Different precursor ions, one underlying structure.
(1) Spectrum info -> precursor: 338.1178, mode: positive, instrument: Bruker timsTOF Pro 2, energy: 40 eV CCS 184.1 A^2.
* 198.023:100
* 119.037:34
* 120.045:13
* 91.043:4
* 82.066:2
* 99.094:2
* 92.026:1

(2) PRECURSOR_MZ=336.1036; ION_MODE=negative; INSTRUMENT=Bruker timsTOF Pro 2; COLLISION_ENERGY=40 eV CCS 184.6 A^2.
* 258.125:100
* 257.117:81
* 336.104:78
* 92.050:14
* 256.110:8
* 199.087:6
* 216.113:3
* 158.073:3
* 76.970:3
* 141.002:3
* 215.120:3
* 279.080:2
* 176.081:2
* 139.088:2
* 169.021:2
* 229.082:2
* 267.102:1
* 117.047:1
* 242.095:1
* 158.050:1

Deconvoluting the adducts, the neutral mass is 337.1105 from 338.1178 as [M+H]+; 337.1109 from 336.1036 as [M-H]-.
{"formula": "C15H19N3O4S", "fragments": "from the [M+H]+ precursor, 198.023 C8H8NO3S+, 120.045 C7H6NO+, 119.037 C7H5NO+, 91.043 C6H5N+", "smiles": "CS(=O)(=O)Nc1ccc(C(=O)N2C3CCC2CC(=O)NC3)cc1"}
